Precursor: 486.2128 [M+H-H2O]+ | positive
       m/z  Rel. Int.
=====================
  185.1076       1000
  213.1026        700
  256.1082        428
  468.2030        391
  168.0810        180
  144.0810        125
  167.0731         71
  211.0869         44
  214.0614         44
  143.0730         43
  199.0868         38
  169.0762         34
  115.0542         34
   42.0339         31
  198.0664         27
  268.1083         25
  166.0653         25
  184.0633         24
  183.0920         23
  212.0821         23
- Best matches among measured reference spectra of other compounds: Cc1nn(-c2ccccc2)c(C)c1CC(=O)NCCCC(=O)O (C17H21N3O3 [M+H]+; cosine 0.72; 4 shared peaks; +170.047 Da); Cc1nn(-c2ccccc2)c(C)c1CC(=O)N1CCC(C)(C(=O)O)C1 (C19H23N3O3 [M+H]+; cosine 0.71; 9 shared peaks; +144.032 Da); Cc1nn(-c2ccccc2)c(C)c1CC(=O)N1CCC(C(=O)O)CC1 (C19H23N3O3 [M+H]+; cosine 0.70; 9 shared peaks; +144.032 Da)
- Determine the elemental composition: C27H29N5O5
- SMILES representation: CC(C)C1(O)NC(=O)C(CC2(O)c3ccccc3N3C(=O)C(C)(C)NC32)n2c1nc1ccccc1c2=O
- Annotated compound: Scequinadoline I
- MS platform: Orbitrap ID-X, MSn scans merged into one pseudo-MS2
- CE: merged NCE 15/20/40/60
